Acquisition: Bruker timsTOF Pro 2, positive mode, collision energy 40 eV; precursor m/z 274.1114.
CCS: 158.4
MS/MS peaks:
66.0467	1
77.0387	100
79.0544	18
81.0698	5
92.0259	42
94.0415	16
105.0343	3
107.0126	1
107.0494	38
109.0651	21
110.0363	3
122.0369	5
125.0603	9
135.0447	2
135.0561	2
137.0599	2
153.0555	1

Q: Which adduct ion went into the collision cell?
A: [M+H]+
Q: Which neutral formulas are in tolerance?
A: C12H19NO4S (+2.4 ppm), C10H21F2NOS2 (+3.2 ppm), C10H22ClFNO2P (-7.1 ppm); 22 CHNOPSFCl formulas within 10 ppm
Q: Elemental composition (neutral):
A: C12H19NO4S
Q: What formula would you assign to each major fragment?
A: 125.0603 C7H9O2+; 122.0369 C7H6O2+; 109.0651 C7H9O+; 107.0494 C7H7O+; 94.0415 C6H6O+; 92.0259 C6H4O+; 79.0544 C6H7+; 77.0387 C6H5+
Q: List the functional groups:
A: methoxy, sulfonamide, benzene ring
Q: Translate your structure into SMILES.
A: COc1ccc(OC)c(S(=O)(=O)NCC(C)C)c1
